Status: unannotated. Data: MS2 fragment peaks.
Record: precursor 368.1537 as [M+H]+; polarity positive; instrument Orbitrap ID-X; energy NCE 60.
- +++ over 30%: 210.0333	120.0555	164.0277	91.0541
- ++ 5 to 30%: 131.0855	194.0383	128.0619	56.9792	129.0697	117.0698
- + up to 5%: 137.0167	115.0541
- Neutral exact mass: 367.1467
- formula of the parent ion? C19H22N5OS+
- Interpreted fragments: 164.0277 C7H6N3S+; 131.0855 C10H11+; 91.0541 C7H7+
- Which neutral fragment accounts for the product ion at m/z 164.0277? C12H16N2O
- Elemental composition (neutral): C19H21N5OS
- Tentative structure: Cn1cc(-c2nc(C(=O)N3CC(CN)C(c4ccccc4)C3)cs2)cn1
